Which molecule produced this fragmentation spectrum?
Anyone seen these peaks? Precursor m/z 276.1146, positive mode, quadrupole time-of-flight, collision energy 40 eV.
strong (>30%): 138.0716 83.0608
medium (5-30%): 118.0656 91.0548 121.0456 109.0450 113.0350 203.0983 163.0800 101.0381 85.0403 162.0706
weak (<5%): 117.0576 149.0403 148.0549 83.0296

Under [M+H]+, neutral M equals 276.1146 - 1.0073 = 275.1073 Da.
Neutral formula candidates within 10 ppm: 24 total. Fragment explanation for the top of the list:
C14H14FN3O2 +1.2 ppm, 100%
C11H15F2N3O3 -3.0 ppm, 94%
C7H11F2N9O +6.8 ppm, 96%
The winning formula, C14H14FN3O2, shows a +1.2 ppm deviation and RDBE 9.
Main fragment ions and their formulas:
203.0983 C12H12FN2+, loss of C2H3NO2
163.0800 C10H10FN+, loss of C4H5N2O2
138.0716 C8H9FN+, loss of C6H6N2O2
121.0456 C8H6F+, loss of C6H9N3O2
118.0656 C8H8N+, loss of C6H7FN2O2
113.0350 C4H5N2O2+, loss of C10H10FN
109.0450 C7H6F+, loss of C7H9N3O2; fluorobenzyl
101.0381 C8H5+, loss of C6H10FN3O2
83.0608 C4H7N2+, loss of C10H8FNO2
Possible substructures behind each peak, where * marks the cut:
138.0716 *NC(*)Cc1cccc(F)c1
121.0456 *C(*)Cc1cccc(F)c1
113.0350 *C1NC(=O)C(*)NC1=O
109.0450 *Cc1cccc(F)c1
Our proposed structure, N#CCCC1NC(=O)C(Cc2cccc(F)c2)NC1=O, matches the formula C14H14FN3O2.
